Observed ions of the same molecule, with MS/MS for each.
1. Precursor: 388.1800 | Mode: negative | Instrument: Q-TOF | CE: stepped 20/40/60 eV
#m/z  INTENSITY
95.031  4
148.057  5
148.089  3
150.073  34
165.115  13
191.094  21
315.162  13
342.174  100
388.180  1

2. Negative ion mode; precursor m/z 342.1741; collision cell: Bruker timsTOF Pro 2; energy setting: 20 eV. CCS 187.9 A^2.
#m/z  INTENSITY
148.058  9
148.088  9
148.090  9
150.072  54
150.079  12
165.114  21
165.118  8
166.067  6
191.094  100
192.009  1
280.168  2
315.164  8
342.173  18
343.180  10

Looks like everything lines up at 343.1818 from 388.1800 as [M+HCOO]-; 343.1814 from 342.1741 as [M-H]- neutral.
1. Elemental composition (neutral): C18H22FN5O
2. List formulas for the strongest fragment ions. from the [M+HCOO]- precursor, 342.174 C18H21FN5O-; 315.162 C17H20FN4O-; 191.094 C9H11N4O-; 165.115 C8H13N4-; 150.073 C9H9FN-
3. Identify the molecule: 1-{2-ethyl-5H,6H,7H,8H-[1,2,4]triazolo[1,5-a]pyridin-6-yl}-3-[(1R,2S)-2-(3-fluorophenyl)cyclopropyl]urea
4. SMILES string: CCc1nc2n(n1)CC(NC(=O)NC1CC1c1cccc(F)c1)CC2
